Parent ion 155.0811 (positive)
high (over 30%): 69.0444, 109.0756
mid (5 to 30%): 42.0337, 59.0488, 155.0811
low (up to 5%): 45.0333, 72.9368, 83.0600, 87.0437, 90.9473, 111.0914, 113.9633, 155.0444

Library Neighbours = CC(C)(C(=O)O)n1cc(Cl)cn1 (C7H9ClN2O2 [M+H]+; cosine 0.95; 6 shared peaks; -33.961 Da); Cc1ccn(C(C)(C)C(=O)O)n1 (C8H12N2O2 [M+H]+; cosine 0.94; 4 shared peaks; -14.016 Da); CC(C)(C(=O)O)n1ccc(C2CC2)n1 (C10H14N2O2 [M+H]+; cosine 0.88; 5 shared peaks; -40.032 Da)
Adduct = [M+H]+
Candidate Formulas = C7H10N2O2 (-2.6 ppm)
Formula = C7H10N2O2
Precursor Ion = C7H11N2O2+
Rdbe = 4
Instrument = Orbitrap ID-X
Collision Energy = 30% (normalized)
